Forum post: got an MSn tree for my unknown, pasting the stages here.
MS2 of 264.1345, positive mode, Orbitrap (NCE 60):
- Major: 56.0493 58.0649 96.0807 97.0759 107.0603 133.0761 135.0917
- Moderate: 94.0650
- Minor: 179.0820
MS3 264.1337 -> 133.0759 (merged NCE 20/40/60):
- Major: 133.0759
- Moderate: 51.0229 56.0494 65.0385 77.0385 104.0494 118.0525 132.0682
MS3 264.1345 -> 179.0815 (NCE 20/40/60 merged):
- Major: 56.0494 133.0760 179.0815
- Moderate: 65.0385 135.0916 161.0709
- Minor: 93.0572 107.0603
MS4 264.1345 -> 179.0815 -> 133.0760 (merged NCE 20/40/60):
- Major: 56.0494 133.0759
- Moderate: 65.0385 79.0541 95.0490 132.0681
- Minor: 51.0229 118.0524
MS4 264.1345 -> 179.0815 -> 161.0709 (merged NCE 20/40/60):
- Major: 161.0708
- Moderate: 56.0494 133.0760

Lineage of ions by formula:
C13H18N3O3+ -(C5H9NO3)-> C8H9N2+
C13H18N3O3+ -(C4H7NO)-> C9H11N2O2+ -(CH2O2)-> C8H9N2+
C13H18N3O3+ -(C4H7NO)-> C9H11N2O2+ -(H2O)-> C9H9N2O+
Which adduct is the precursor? [M+H]+. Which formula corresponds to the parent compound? C13H17N3O3. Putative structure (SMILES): Cc1c(C2C(C(=O)O)CC(=O)N2C2CC2)cnn1C.
